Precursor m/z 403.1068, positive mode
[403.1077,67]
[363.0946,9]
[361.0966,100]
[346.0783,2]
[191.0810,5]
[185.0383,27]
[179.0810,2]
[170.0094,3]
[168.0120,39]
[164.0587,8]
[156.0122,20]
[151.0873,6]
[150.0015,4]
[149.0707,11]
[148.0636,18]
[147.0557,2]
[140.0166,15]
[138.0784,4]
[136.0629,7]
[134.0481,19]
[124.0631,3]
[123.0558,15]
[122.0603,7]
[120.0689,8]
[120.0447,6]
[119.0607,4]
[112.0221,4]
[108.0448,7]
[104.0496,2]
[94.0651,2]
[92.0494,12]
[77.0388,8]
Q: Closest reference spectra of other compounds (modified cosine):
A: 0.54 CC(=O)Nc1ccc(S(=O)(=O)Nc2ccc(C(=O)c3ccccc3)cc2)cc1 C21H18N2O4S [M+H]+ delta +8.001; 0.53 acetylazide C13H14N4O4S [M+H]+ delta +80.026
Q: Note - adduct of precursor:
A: [M+H]+
Q: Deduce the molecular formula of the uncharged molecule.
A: C18H18N4O5S
Q: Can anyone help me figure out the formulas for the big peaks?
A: 361.0966 C16H17N4O4S+, 168.0120 C7H6NO2S+, 156.0122 C6H6NO2S+
Q: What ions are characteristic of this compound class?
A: 77.0388 = phenyl
Q: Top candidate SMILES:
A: COc1ccc(NC(C)=O)cc1NC(=O)CN1C=Nc2ccccc2S1(=O)=O
Q: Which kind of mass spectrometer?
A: Bruker timsTOF Pro 2
Q: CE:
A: 20/40/60 eV combined
Q: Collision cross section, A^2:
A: 181.5
